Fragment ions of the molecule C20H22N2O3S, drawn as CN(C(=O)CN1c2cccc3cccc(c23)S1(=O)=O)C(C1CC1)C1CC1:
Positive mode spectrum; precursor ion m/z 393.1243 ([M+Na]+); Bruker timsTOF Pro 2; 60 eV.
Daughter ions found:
[65.0366, 0.08], [65.0394, 0.22] = C5H5+, [67.0547, 1.00] = C5H7+, [77.0388, 0.36] = C6H5+, [79.0538, 0.25] = C6H7+, [80.0629, 0.23] = C6H8+,
[81.0669, 0.14], [91.0546, 0.33] = C7H7+, [93.0712, 0.71] = C7H9+, [95.0873, 0.29] = C7H11+, [106.0660, 0.03] = C7H8N+, [119.0832, 0.03],
[121.0387, 0.03], [135.1041, 0.02] = C9H13N+, [301.0502, 0.03]
CCS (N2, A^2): 195.0
